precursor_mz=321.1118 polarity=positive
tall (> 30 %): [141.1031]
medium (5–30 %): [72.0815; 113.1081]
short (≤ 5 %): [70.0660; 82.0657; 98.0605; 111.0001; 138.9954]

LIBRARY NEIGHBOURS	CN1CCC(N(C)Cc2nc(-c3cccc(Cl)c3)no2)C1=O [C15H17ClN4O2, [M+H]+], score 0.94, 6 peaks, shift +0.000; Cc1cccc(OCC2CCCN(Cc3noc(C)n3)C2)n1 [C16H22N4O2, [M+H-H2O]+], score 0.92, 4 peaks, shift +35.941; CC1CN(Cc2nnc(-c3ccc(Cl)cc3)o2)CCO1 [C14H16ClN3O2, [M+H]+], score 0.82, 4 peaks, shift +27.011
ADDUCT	[M+H]+
FORMULA	C15H17ClN4O2
FRAGMENTS	141.1031 C7H13N2O+, 113.1081 C6H13N2+, 72.0815 C4H10N+
SMILES	Clc1cccc(-c2nc(CN(C)C3CCN(C)C3=O)no2)c1
NAME	3-({[5-(3-chlorophenyl)-1,2,4-oxadiazol-3-yl]methyl}(methyl)amino)-1-methylpyrrolidin-2-one
INSTRUMENT	Bruker timsTOF Pro 2
COLLISION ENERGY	20/40/60 eV combined
CCS	173.0
